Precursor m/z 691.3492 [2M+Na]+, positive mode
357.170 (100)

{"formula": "C20H22N4O", "instrument": "Bruker timsTOF Pro 2", "collision_energy": "40 eV", "ccs": "270.1"}
